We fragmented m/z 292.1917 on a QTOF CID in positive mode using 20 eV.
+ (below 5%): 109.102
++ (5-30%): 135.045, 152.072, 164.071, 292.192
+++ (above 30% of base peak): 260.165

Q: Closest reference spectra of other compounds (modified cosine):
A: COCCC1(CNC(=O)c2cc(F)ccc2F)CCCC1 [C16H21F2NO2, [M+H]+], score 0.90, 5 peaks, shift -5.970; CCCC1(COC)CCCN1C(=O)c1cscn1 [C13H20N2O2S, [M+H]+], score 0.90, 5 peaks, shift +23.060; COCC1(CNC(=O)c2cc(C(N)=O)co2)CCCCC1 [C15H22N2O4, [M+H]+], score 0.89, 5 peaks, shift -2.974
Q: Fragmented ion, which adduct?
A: [M+H]+
Q: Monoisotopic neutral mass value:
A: 291.1834
Q: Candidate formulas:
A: C17H25NO3 (+3.4 ppm), C15H27F2NS (+4.1 ppm), C15H22FN5 (-5.2 ppm), C14H29NO3S (-8.2 ppm), C10H22FN7O2 (+8.7 ppm); 10 CHNOPSFCl formulas within 10 ppm
Q: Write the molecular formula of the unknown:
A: C17H25NO3
Q: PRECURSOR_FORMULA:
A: C17H26NO3+
Q: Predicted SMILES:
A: O(C)C1CCC(C)(CNC(=O)c2occ3c2CCC3)CC1
Q: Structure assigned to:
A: N-[(4-methoxy-1-methylcyclohexyl)methyl]-4H,5H,6H-cyclopenta[c]furan-1-carboxamide
